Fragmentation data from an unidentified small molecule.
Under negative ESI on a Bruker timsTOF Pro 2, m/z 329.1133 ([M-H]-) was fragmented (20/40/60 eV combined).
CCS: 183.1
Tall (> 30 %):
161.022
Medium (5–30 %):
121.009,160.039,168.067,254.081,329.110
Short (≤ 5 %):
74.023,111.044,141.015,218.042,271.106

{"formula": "C15H17F3N2O3", "smiles": "NC(=O)C1CCCC1NC(=O)COc1cccc(C(F)(F)F)c1"}
